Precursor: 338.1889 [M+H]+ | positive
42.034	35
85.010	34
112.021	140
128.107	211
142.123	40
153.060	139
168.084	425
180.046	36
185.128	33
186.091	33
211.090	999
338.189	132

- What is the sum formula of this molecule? C17H27N3O2S
- Fragment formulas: 211.090 C10H15N2OS+, 168.084 C9H14NS+, 128.107 C7H14NO+
- Can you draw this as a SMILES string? c1(CCNC(=O)N2CCC3(CCO3)CC2)csc(C(C)(C)C)n1
- Instrument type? Orbitrap ID-X
- CE: NCE 20/30/60 merged
